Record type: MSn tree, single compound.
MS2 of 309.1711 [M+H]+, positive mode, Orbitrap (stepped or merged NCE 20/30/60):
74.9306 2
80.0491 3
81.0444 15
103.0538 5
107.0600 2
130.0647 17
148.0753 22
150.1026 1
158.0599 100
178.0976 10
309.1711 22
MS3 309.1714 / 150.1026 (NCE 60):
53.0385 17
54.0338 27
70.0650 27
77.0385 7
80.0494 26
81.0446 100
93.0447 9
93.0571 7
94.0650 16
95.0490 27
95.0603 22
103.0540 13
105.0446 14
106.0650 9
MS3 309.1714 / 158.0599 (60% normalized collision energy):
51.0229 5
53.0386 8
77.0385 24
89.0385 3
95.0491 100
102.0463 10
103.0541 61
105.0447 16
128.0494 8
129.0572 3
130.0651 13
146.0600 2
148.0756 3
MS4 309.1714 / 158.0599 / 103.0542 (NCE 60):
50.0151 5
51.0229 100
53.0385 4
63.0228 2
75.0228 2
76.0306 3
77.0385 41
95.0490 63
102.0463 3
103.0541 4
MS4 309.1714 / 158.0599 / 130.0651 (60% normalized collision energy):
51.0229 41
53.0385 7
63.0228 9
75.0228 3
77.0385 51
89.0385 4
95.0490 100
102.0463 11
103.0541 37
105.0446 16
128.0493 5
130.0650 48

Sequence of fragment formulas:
C18H21N4O+, minus C10H9NO gives C8H12N3+
C18H21N4O+, minus C8H13N3 gives C10H8NO+, minus C2HNO gives C8H7+
C18H21N4O+, minus C8H13N3 gives C10H8NO+, minus CO gives C9H8N+
Provide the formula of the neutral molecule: C18H20N4O
Structure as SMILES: Cn1ccc2c(C(=O)N3CCCC(c4cn[nH]c4)C3)cccc21
